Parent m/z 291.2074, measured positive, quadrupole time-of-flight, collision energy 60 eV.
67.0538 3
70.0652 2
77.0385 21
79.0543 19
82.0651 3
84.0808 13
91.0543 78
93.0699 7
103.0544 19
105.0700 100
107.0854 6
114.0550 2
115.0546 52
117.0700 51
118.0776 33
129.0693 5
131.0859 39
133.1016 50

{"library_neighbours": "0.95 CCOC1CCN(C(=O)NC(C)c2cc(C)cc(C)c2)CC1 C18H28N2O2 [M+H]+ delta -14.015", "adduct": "[M+H]+", "formula": "C17H26N2O2", "fragments": "133.1016 C10H13+, 131.0859 C10H11+, 118.0776 C9H10+, 117.0700 C9H9+, 115.0546 C9H7+, 105.0700 C8H9+, 91.0543 C7H7+, 77.0385 C6H5+", "diagnostic_ions": "91.0543 = benzyl/tropylium; 84.0808 = tetrahydropyridinium (piperidine type); 77.0385 = phenyl", "smiles": "COC1CCN(C(=O)NC(C)c2cc(C)ccc2C)CC1"}
